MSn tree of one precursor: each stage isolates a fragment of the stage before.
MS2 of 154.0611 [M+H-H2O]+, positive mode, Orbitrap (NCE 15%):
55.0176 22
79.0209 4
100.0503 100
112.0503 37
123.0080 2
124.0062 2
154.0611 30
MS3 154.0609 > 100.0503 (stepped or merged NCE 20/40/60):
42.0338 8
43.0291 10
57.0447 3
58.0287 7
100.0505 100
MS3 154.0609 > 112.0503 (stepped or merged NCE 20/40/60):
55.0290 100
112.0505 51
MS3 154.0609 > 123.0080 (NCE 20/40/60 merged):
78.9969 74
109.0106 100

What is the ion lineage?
C6H8N3O2+ -(C3H2O)-> C3H6N3O+
C6H8N3O2+ -(C2H2O)-> C4H6N3O+
Formula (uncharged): C6H9N3O3
Connectivity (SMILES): Cn1cnn(CCC(=O)O)c1=O
